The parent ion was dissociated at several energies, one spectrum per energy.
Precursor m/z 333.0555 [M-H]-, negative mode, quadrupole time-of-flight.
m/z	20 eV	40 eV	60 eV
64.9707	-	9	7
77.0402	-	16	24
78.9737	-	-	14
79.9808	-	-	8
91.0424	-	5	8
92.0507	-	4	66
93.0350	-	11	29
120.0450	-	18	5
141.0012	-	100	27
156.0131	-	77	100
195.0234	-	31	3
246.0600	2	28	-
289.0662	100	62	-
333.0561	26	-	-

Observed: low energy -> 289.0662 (C14H13N2O3S-) base peak; high energy -> 156.0131 (C6H6NO2S-) base peak.
1. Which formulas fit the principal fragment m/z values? 289.0662 C14H13N2O3S-, 246.0600 C13H12NO2S-, 195.0234 C8H7N2O2S-, 156.0131 C6H6NO2S-, 141.0012 C6H5O2S-, 120.0450 C7H6NO-, 93.0350 C6H5O-, 92.0507 C6H6N-
2. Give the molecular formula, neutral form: C15H14N2O5S
3. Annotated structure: NC(=O)c1cccc(CNS(=O)(=O)c2ccc(C(=O)O)cc2)c1
4. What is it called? 4-{[(3-carbamoylphenyl)methyl]sulfamoyl}benzoic acid
